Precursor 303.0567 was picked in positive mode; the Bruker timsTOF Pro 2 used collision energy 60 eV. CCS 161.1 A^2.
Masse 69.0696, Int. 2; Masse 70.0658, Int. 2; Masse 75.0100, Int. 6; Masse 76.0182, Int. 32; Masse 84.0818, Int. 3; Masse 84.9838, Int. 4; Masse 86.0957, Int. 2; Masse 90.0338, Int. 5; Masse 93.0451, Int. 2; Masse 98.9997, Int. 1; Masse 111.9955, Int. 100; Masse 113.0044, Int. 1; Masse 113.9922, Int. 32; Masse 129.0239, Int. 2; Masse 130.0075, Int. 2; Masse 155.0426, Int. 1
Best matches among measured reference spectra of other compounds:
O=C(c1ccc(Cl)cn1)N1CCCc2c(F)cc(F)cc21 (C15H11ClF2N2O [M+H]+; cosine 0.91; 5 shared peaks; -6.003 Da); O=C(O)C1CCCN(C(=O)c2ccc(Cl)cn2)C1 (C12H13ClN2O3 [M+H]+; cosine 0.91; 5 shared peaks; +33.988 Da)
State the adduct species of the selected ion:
[M+H]+
Candidate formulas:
C12H15ClN2O3S (+0.8 ppm), C13H10F4N2S (-2.2 ppm), C18H10N2OS (-6.5 ppm); 66 CHNOPSFCl formulas within 10 ppm
Give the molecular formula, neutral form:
C12H15ClN2O3S
Which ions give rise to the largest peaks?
111.9955 C5H3ClN+; 90.0338 C6H4N+; 84.0818 C5H10N+; 76.0182 C5H2N+; 75.0100 C5HN+
Detected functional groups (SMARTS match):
amide, sulfone, pyridine, aryl chloride
Structure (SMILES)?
CC(NC(=O)CS(=O)(=O)c1ncccc1Cl)C1CC1
